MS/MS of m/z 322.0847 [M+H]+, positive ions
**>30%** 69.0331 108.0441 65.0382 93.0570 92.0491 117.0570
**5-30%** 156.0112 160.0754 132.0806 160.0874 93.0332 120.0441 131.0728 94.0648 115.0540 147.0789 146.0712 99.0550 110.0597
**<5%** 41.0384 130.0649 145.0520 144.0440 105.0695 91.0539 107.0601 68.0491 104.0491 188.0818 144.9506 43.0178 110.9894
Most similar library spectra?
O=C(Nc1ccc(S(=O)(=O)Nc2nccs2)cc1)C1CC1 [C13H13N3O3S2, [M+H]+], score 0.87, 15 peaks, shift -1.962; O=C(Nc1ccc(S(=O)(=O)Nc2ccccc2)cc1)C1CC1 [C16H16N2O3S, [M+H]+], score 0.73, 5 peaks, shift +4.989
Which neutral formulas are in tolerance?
C9H22Cl2N3O3P (-0.5 ppm), C14H15N3O4S (-2.8 ppm), C18H7N7 (+3.5 ppm); 34 CHNOPSFCl formulas within 5 ppm
Formula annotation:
C14H15N3O4S
What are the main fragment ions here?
156.0112 C6H6NO2S+, 117.0570 C8H7N+, 93.0570 C6H7N+, 92.0491 C6H6N+, 69.0331 C4H5O+
Identify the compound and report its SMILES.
Cc1cc(NS(=O)(=O)c2ccc(NC(=O)C3CC3)cc2)no1
MS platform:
Orbitrap ID-X
CE:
NCE 60%
